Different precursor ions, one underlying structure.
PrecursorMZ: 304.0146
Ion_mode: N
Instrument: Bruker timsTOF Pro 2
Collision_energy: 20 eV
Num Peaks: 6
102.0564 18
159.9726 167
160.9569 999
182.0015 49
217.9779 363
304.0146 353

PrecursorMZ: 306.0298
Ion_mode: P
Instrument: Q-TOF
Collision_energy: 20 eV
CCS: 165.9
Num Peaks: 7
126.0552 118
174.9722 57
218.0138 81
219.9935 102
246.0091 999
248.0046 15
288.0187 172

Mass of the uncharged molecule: 305.0219 from 304.0146 as [M-H]-, 305.0225 from 306.0298 as [M+H]+.
{"formula": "C12H13Cl2NO4", "fragments": "from the [M-H]- precursor, 217.9779 C8H6Cl2NO2-, 182.0015 C8H5ClNO2-, 160.9569 C6H3Cl2O-", "smiles": "CC(CC(=O)O)NC(=O)COc1ccc(Cl)cc1Cl", "name": "3-[2-(2,4-dichlorophenoxy)acetamido]butanoic acid"}
